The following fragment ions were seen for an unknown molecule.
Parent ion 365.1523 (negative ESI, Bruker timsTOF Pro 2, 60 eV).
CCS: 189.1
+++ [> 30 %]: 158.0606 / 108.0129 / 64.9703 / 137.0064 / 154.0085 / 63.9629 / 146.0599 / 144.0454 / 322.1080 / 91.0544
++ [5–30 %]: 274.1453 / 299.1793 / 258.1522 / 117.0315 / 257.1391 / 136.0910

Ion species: [M-H]-. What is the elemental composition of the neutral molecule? C18H26N2O4S. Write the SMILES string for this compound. CCNS(=O)(=O)c1ccc(CC(=O)N2CCC3(CCCOC3)C2)cc1.
